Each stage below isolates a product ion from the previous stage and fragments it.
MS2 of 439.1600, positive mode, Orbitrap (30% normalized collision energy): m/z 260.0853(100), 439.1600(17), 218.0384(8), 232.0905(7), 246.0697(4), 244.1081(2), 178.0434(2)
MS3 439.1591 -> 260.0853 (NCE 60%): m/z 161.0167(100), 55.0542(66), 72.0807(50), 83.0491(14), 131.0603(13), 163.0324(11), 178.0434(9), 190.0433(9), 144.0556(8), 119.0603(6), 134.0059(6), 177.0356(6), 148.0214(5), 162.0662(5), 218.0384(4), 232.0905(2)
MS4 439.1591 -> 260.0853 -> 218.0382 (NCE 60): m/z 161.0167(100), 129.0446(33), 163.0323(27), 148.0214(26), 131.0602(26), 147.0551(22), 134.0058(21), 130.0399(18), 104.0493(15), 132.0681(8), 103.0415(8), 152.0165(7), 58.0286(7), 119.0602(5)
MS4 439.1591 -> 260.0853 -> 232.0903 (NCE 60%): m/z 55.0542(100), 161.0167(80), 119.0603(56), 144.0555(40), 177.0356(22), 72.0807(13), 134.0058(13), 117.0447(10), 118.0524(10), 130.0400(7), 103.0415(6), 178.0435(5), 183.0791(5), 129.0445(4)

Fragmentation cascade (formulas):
C23H24FN4O2S+ -(C10H10FNO)-> C13H14N3OS+ -(C3H6)-> C10H8N3OS+
C23H24FN4O2S+ -(C10H10FNO)-> C13H14N3OS+ -(CO)-> C12H14N3S+
ADDUCT: [M+H]+
FORMULA: C23H23FN4O2S
SMILES: CCC(SC1=Nc2ccccc2C2=NC(C(C)C)C(=O)N12)C(=O)Nc1ccc(F)cc1
